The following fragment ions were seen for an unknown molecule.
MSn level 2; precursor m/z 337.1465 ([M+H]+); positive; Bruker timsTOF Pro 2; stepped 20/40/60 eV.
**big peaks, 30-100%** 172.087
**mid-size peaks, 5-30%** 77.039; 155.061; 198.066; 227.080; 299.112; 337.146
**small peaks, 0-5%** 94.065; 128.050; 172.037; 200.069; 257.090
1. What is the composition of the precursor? C19H18FN4O+
2. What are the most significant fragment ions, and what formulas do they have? 198.066 C11H8N3O+; 172.087 C10H10N3+; 155.061 C10H7N2+; 77.039 C6H5+
3. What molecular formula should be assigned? C19H17FN4O
4. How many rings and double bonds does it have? 13
5. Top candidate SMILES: O=C(NCCc1ccc(F)cc1)Nc1ccc(-c2ccccc2)nn1
